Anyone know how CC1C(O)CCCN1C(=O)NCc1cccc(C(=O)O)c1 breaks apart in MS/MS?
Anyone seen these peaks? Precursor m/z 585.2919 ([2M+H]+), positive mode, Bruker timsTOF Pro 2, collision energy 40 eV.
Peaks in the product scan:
98.098 49 C6H12N+
116.106 38 C6H14NO+
142.086 53 C7H12NO2+
232.134 30 C14H18NO2+
293.150 100 C15H21N2O4+
CCS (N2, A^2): 230.3
